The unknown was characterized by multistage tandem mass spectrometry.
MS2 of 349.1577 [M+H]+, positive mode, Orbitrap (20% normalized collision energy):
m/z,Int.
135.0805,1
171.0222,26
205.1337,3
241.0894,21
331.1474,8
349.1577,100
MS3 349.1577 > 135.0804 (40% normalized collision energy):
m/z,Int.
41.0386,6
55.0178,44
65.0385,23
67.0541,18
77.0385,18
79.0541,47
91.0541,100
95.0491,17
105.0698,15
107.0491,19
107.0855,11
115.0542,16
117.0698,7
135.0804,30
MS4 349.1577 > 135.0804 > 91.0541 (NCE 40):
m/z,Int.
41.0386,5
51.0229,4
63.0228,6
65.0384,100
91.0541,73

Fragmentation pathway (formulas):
C18H25N2O3S+ -(C9H14N2O2S)-> C9H11O+ -(C2H4O)-> C7H7+
{"formula": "C18H24N2O3S", "smiles": "CCCOc1ccc(S(=O)(=O)NCc2ccccn2)cc1C(C)C", "name": "3-isopropyl-4-propoxy-N-(2-pyridinylmethyl)benzenesulfonamide"}
